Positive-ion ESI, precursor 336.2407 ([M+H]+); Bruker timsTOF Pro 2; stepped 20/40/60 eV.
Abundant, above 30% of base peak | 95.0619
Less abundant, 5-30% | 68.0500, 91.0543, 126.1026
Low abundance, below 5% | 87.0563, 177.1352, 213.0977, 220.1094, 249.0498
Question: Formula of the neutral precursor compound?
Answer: C17H29N5O2
Question: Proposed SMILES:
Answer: CN(Cc1cnn(C)c1)C(=O)NCCNC(=O)CC1CCCCC1
